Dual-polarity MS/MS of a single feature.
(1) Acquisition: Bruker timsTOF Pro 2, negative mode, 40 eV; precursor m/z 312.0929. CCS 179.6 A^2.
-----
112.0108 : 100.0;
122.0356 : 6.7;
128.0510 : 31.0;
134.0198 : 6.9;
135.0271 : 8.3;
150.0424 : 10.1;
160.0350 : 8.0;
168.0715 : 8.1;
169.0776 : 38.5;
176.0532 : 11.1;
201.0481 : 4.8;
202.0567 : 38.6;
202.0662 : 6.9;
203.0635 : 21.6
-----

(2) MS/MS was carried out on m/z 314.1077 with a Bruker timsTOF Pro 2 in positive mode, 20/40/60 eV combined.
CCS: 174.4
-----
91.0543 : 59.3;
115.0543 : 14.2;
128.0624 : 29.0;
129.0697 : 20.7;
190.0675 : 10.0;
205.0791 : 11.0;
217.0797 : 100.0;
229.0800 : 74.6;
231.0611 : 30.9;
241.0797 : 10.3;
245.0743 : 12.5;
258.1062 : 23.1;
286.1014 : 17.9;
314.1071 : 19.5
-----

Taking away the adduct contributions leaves 313.1002 from 312.0929 as [M-H]-, 313.1004 from 314.1077 as [M+H]+.
Question: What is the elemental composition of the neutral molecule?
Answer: C15H15N5OS
Question: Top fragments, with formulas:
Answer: from the [M+H]+ precursor, 245.0743 C13H13N2OS+; 231.0611 C12H11N2OS+; 229.0800 C13H13N2S+; 217.0797 C12H13N2S+; 91.0543 C7H7+
Question: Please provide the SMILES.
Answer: Cc1nc(NC(=O)Cn2ccnn2)sc1Cc1ccccc1
